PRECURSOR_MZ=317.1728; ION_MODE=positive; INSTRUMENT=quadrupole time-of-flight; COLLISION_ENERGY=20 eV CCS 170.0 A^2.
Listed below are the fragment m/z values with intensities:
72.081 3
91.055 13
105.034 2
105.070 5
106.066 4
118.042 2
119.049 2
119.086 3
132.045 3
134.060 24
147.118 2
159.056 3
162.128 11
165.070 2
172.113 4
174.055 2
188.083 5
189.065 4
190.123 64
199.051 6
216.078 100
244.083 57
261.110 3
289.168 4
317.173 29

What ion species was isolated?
[M+H]+
What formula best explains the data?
C15H20N6O2
Substructure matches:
amide, benzene ring
Write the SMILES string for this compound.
CCC(C)NC(=O)c1ccc(CNC(=O)Cn2cnnn2)cc1
